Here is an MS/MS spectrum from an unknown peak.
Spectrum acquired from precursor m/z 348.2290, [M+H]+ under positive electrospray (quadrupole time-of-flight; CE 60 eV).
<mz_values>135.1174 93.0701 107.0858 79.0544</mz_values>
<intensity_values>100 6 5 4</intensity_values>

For [M+H]+ the neutral molecule weighs 348.2290 - 1.0073 = 347.2217.
Mass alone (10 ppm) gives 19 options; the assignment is C19H29N3O3, error +2.4 ppm, RDBE 7.
Annotated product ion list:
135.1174 C10H15+, loss of C9H15N3O3
107.0858 C8H11+, loss of C11H19N3O3
93.0701 C7H9+, loss of C12H21N3O3
79.0544 C6H7+, loss of C13H23N3O3
Explained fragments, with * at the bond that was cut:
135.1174 *C12CC3CC(CC(C3)C1)C2
The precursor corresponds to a C19H29N3O3 species with structure CC(NC(=O)C1CCCN1C(=O)C12CC3CC(CC(C3)C1)C2)C(N)=O.
